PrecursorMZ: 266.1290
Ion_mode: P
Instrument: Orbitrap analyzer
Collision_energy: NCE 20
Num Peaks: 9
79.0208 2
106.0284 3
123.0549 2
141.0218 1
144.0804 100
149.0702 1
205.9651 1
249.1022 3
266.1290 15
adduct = [M+H]+
precursor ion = C16H16N3O+
fragments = 144.0804 C10H10N+
formula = C16H15N3O
rdbe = 11
class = Indoles and derivatives / Indoles
smiles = O=C(NCCc1c[nH]c2ccccc12)c1cccnc1
name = Nicotredole
